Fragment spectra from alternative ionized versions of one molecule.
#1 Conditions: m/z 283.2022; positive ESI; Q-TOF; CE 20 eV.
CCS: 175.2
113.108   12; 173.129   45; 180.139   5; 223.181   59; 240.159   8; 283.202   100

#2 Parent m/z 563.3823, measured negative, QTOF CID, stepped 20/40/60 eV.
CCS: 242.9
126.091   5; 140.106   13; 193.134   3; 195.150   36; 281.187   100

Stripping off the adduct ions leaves 282.1949 from 283.2022 as [M+H]+, 282.1948 from 563.3823 as [2M-H]-.
formula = C15H26N2O3
fragments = from the [2M-H]- precursor, 281.187 C15H25N2O3-; 195.150 C11H19N2O-; 193.134 C11H17N2O-; 140.106 C8H14NO-; 126.091 C7H12NO-
smiles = CC(CC(=O)O)N1CCN(C(=O)CCC2CCC2)CC1
name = 3-[4-(3-cyclobutylpropanoyl)piperazin-1-yl]butanoic acid
